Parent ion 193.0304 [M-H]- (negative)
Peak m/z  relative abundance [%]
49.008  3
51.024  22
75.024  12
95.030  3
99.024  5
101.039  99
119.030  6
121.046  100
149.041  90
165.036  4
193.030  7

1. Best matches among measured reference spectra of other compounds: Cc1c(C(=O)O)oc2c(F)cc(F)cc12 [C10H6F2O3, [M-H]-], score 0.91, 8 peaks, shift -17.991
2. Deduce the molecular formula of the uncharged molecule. C10H7FO3
3. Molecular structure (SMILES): Cc1c(C(=O)O)oc2c(F)cccc12
4. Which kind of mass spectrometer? Orbitrap ID-X, MSn scans merged into one pseudo-MS2
5. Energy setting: stepped or merged NCE 15/20/40/60
